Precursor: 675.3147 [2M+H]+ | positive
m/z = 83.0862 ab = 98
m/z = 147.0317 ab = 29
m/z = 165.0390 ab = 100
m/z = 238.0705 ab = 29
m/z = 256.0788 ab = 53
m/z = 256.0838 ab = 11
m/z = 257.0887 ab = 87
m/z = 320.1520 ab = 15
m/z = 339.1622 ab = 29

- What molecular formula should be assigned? C18H19N5O2
- Functional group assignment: amide; benzene ring; pyrimidine
- Write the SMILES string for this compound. O=C(Nc1ccc(OC2CCCCC2)cc1)c1nc2ncccn2n1
- State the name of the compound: N-[4-(cyclohexyloxy)phenyl]-[1,2,4]triazolo[1,5-a]pyrimidine-2-carboxamide
- Instrument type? Bruker timsTOF Pro 2
- Energy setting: 60 eV
- CCS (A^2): 265.6
